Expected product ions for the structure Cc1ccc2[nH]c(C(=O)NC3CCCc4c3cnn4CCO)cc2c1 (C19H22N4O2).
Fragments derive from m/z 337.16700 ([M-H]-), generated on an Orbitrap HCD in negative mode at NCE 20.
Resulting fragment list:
LOW ABUNDANCE (<5%) at m/z 114.05541 130.06575.
LESS ABUNDANT (5-30%) at m/z 173.07131.
ABUNDANT (>30%) at m/z 337.16631.
